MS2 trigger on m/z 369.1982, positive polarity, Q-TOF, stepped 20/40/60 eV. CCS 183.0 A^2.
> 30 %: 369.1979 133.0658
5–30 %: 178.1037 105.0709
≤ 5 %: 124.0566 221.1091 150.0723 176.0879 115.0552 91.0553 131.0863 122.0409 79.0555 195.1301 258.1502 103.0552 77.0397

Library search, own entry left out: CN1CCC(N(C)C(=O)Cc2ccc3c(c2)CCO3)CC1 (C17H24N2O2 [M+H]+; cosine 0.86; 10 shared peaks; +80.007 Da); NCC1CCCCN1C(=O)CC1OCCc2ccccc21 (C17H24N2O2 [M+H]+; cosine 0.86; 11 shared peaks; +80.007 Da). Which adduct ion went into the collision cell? [M+H]+. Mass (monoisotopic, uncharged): 368.1900. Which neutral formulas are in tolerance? C19H26F2N2O3 (-0.6 ppm), C15H25FN8S (+0.6 ppm), C22H25FN2O2 (+2.5 ppm), C10H28N10OS2 (+5.5 ppm), C16H30F2N2O3S (-9.8 ppm); 52 CHNOPSFCl formulas within 10 ppm. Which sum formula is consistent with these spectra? C22H25FN2O2. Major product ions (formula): 221.1091 C12H14FN2O+; 178.1037 C11H13FN+; 150.0723 C9H9FN+; 124.0566 C7H7FN+. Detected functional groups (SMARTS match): amide, aniline nitrogen, benzene ring, piperidine, aryl fluoride. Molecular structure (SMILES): O=C(CC1OCCc2ccccc21)NC1CCN(c2ccc(F)cc2)CC1.
